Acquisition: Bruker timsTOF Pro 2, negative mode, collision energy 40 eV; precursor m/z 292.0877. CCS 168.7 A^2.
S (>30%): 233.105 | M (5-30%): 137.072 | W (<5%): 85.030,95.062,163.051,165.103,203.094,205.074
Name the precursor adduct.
[M-H]-
Determine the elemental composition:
C12H15N5O2S
Which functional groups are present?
amide; pyrazole
Structure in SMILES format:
CCn1cc(C2OCCC2C(=O)Nc2nncs2)cn1
Title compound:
(2S,3S)-2-(1-ethyl-1H-pyrazol-4-yl)-N-(1,3,4-thiadiazol-2-yl)oxolane-3-carboxamide
